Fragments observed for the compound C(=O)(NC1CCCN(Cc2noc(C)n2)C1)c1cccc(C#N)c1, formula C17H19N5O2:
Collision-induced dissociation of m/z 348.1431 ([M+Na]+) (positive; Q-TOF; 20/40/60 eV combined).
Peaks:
96.0779 6 C4H11NNa+
96.0817 43 C6H10N+
102.0352 7 C7H4N+
129.1049 7 C6H13N2O+
130.0256 5
130.0304 19 C8H4NO+
147.0552 10
189.0992 7
189.1038 6 C11H13N2O+
213.1097 5
242.1296 100 C14H16N3O+
243.1274 8 C13H15N4O+
Ion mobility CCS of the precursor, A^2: 190.7
